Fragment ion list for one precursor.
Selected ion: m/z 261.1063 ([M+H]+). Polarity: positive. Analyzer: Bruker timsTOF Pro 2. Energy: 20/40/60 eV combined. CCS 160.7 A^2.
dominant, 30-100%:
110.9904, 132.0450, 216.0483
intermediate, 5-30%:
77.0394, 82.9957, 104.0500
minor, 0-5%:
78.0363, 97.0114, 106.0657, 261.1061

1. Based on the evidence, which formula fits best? C14H16N2OS
2. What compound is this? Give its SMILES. CCNCc1ccccc1NC(=O)c1ccsc1
